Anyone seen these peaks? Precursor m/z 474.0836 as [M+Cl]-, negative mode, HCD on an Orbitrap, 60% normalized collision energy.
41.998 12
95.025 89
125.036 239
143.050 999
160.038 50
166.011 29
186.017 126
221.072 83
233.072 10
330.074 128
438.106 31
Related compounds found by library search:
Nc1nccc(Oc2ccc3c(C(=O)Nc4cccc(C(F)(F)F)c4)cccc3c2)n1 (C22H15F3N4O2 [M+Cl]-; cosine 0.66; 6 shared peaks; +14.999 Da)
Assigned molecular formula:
C23H16F3N3O3
Q: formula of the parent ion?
C23H16ClF3N3O3-
Annotate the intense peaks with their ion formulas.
438.106 C23H15F3N3O3-, 221.072 C14H9N2O-, 186.017 C8H3F3NO-, 160.038 C7H5F3N-, 143.050 C10H7O-, 125.036 C5H5N2O2-, 95.025 C4H3N2O-
Structural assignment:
O=C(Nc1cccc(C(F)(F)F)c1)c1cccc2cc(Oc3cc(CO)ncn3)ccc12
